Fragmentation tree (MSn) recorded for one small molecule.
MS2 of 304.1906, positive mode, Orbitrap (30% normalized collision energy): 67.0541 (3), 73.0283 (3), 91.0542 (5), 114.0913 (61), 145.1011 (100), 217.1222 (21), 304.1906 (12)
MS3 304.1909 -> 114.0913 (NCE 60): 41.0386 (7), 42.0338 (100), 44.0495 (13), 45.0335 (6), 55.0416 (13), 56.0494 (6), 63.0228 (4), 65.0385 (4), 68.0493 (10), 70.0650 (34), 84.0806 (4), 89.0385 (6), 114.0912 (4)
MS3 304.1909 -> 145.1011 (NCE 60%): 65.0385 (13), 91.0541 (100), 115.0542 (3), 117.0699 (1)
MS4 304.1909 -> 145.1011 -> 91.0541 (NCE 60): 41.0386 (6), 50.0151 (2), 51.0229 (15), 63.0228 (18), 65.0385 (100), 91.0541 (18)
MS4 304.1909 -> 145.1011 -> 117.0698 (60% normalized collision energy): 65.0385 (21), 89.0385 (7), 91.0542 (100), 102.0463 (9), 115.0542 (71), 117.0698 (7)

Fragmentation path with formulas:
C18H26NO3+ -(C12H14O2)-> C6H12NO+
C18H26NO3+ -(C7H13NO3)-> C11H13+ -(C4H6)-> C7H7+
C18H26NO3+ -(C7H13NO3)-> C11H13+ -(C2H4)-> C9H9+
Question: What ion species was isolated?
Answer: [M+H]+
Question: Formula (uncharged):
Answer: C18H25NO3
Question: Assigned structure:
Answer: O=C(OCCN1CCOCC1)C1(c2ccccc2)CCCC1
